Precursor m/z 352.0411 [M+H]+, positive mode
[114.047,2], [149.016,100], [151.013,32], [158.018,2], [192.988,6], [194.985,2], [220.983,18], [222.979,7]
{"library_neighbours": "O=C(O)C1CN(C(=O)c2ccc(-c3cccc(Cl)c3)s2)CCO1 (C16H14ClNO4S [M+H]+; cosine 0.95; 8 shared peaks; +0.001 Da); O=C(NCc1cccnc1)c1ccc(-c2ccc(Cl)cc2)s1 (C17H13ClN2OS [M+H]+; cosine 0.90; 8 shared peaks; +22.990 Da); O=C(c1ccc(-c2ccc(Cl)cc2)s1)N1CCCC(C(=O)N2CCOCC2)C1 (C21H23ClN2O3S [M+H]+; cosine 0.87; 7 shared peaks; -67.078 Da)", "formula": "C16H14ClNO4S", "fragments": "220.983 C11H6ClOS+, 192.988 C10H6ClS+", "groups": "carboxylic acid; amide; benzene ring; morpholine; thiophene; aryl chloride", "smiles": "O=C(O)C1CN(C(=O)c2ccc(-c3ccc(Cl)cc3)s2)CCO1", "instrument": "Bruker timsTOF Pro 2", "collision_energy": "60 eV", "ccs": "180.2"}
